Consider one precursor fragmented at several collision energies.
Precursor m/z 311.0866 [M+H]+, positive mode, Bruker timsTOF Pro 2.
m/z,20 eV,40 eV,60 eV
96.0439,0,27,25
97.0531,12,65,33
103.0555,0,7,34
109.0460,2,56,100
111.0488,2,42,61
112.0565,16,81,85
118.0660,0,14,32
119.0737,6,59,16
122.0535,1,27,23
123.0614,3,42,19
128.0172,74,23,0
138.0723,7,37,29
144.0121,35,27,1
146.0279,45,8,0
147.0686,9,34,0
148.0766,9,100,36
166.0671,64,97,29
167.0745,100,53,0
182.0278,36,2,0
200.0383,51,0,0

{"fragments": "200.0383 C8H10NO3S+, 166.0671 C9H9FNO+, 138.0723 C8H9FN+, 112.0565 C6H7FN+, 109.0460 C7H6F+, 97.0531 C5H7NO+, 96.0439 C5H6NO+", "formula": "C14H15FN2O3S", "smiles": "Cc1cc(CS(=O)C(C)C(=O)Nc2ccccc2F)no1"}
